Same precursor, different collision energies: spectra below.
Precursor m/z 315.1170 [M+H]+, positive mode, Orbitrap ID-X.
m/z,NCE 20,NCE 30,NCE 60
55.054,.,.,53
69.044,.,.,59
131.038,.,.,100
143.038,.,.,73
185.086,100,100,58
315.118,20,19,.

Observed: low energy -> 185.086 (C7H13N4S+) base peak; high energy -> 131.038 (C3H7N4S+) base peak.
1. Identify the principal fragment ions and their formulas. 185.086 C7H13N4S+, 143.038 C4H7N4S+, 131.038 C3H7N4S+, 55.054 C4H7+
2. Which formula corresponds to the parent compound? C10H18N8S2
3. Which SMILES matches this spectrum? S(CCCCSc1nnc(C)n1N)c1nnc(C)n1N
